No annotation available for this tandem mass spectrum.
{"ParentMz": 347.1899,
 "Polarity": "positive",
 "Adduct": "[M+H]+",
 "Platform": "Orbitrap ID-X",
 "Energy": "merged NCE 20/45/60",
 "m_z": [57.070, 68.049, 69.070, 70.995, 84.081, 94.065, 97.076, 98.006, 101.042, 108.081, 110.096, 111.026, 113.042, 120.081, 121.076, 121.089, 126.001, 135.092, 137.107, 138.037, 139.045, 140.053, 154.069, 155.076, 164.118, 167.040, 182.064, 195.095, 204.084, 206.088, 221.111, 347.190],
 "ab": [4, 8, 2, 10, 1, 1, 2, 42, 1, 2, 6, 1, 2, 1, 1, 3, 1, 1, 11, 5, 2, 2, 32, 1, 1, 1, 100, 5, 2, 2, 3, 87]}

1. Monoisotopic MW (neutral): 346.1827
2. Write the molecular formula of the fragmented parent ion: C18H27N4OS+
3. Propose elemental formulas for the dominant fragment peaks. 195.095 C10H15N2S+; 182.064 C9H12NOS+; 154.069 C8H12NS+; 138.037 C7H8NS+; 137.107 C8H13N2+; 98.006 C4H4NS+; 57.070 C4H9+
4. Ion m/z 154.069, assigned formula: C8H12NS+
5. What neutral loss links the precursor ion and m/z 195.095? C8H12N2O
6. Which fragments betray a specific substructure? 57.070 = butyl cation
7. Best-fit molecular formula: C18H26N4OS
8. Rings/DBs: 8
9. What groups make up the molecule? amide, thiazole, pyrimidine
10. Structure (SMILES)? c1(CN(C)C(=O)c2sc(C(C)(C)C)nc2C)cnc(C(C)C)nc1
